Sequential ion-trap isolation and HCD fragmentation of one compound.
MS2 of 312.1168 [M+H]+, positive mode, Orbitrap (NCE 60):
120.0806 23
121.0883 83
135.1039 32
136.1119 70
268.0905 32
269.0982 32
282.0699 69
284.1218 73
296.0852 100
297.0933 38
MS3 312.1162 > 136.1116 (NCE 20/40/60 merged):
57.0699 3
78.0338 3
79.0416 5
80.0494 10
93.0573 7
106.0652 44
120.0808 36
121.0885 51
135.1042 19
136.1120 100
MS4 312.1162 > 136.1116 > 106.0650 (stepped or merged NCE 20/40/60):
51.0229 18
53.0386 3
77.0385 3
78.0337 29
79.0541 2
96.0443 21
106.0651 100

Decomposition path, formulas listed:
C17H18N3OS+ -(C8H4N2OS)-> C9H14N+ -(C2H6)-> C7H8N+
Formula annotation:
C17H17N3OS
Give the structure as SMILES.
c1c(C(=O)Nc2nc3ccccc3s2)ccnc1C(C)(C)C
